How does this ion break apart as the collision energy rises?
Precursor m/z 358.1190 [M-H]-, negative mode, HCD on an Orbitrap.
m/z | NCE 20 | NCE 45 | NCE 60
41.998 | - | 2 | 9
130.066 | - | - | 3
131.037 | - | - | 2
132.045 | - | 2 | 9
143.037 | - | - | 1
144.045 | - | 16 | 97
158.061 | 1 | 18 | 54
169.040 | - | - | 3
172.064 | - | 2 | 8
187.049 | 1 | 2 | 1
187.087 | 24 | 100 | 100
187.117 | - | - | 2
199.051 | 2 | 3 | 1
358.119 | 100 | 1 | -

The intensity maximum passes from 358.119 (C21H16N3O3-) at low energy to 187.087 (C11H11N2O-) at high energy.
Peak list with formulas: 187.087 C11H11N2O-; 158.061 C10H8NO-; 144.045 C9H6NO-. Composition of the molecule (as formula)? C21H17N3O3. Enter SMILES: O=C(c1c[nH]c(=O)c2ccccc12)N1CCC2(C1)C(=O)Nc1ccccc12.
